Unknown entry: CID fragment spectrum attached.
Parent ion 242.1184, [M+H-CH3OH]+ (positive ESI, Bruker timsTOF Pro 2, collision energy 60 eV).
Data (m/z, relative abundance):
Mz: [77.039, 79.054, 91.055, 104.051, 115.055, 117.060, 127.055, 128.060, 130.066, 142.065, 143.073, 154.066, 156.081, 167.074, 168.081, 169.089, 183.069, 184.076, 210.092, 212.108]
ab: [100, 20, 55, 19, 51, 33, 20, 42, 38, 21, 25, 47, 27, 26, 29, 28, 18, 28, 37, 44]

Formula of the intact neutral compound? C16H19NO3
How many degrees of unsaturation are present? 8
Anyone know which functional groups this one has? methoxy, benzene ring
Known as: 3-{[3-(methoxymethyl)phenoxy]methyl}-4,5,6,7-tetrahydro-1,2-benzoxazole
Putative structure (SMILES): COCc1cccc(OCc2noc3c2CCCC3)c1
